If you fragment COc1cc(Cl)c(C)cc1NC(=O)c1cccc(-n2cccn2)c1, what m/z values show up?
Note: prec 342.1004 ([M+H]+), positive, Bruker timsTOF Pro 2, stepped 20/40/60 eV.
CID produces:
89.0393: 0.05
116.0500: 0.22
117.0467: 0.08
142.0531: 0.09
143.0610: 0.46
171.0564: 1.00
342.1009: 0.06
CCS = 184.3
